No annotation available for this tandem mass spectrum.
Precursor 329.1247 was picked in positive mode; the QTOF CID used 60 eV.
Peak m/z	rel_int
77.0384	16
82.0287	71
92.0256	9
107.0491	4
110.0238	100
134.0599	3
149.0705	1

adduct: [M+H]+
formula: C16H16N4O4
smiles: COc1cccc(-c2noc(C(C)NC(=O)c3cc(C)no3)n2)c1
